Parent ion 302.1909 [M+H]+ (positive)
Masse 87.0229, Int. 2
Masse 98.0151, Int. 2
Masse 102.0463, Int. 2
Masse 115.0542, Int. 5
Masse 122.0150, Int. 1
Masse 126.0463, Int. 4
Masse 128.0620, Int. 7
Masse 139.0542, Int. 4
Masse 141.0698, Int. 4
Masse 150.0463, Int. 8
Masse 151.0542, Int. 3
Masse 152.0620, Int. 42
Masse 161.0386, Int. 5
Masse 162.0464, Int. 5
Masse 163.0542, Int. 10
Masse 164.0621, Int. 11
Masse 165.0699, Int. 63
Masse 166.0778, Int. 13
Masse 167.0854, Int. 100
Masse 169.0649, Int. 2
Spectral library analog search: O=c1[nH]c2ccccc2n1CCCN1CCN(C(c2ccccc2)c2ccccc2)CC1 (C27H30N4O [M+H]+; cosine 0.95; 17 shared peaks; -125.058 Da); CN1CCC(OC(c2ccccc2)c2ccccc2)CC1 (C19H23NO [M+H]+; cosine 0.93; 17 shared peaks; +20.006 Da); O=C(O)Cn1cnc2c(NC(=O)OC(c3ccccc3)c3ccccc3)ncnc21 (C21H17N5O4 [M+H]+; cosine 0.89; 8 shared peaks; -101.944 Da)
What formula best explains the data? C22H23N
Give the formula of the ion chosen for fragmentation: C22H24N+
What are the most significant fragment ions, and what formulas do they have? 167.0854 C13H11+; 166.0778 C13H10+; 165.0699 C13H9+; 164.0621 C13H8+; 163.0542 C13H7+; 128.0620 C10H8+; 115.0542 C9H7+
Propose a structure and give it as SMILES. C(c1ccccc1)C(C)NC(c1ccccc1)c1ccccc1
Which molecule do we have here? N-Benzhydryl-alpha-methylphenethylamine
Instrument: Orbitrap ID-X, MSn scans merged into one pseudo-MS2
Collision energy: NCE 15/20/40/60 merged
